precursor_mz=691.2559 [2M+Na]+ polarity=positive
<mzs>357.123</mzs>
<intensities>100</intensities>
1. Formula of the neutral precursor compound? C17H19FN2O4
2. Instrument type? Bruker timsTOF Pro 2
3. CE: 60 eV
4. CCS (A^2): 254.9
